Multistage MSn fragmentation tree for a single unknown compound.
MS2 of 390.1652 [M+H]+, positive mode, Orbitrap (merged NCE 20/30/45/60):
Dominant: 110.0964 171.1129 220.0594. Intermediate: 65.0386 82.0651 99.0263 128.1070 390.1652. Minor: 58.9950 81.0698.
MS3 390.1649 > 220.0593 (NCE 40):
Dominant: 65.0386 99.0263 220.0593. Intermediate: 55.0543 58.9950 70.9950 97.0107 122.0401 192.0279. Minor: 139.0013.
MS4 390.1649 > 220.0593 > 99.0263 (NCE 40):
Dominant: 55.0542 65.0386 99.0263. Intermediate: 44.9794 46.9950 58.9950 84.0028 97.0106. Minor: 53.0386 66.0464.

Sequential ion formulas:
C20H25FN3O2S+ -(C8H14N2O2)-> C12H11FNS+
formula: C20H24FN3O2S
smiles: CC(C)(NC(=O)OC1CN2CCC1CC2)c1csc(-c2ccc(F)cc2)n1
name: Ibiglustat
